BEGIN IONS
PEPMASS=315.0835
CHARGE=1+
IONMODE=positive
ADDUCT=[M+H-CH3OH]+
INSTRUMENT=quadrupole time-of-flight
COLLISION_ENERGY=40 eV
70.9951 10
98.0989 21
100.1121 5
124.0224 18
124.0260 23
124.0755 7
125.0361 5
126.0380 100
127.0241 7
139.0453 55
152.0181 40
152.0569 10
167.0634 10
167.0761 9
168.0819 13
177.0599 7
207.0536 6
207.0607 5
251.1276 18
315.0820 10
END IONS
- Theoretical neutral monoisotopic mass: 346.1021
- Which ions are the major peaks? 152.0181 C7H6NOS+; 139.0453 C7H9NS+; 126.0380 C6H8NS+; 124.0224 C6H6NS+; 70.9951 C3H3S+
- Assign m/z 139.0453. C7H9NS+
- What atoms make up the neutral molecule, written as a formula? C14H22N2O4S2
- functional_groups: amide, methoxy, thiazole
- Proposed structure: COC(C)c1nc(C)c(C(=O)N2CCS(=O)(=O)C(C)(C)C2)s1
